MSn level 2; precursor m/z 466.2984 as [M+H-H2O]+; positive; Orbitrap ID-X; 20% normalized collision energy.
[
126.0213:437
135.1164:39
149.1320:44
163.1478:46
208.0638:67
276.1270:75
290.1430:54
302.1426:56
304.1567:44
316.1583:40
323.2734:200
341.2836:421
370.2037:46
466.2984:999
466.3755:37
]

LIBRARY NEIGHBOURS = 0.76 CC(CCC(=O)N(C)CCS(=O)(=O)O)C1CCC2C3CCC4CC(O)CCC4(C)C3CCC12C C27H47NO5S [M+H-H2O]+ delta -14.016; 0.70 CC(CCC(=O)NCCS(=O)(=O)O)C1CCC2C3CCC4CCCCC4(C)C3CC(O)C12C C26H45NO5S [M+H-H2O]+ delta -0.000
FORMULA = C26H45NO5S
RDBE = 5
CLASS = Lipids and lipid-like molecules > Steroids and steroid derivatives
NP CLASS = Terpenoids / Steroids
GROUPS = amide, alcohol, sulfonic acid, steroid-type tetracycle
SMILES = CC(CCC(=O)NCCS(=O)(=O)O)C1CCC2C3CCC4CC(O)CCC4(C)C3CCC12C
NAME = Taurolithocholic acid
